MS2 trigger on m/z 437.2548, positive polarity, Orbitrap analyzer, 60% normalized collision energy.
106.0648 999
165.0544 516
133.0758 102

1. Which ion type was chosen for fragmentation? [M+H]+
2. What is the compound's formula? C25H32N4O3
3. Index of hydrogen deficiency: 12
4. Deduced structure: COc1cccc(C(=O)N2CCC3(C2)NCc2ccccc2N=C3NC(C)(C)C)c1OC
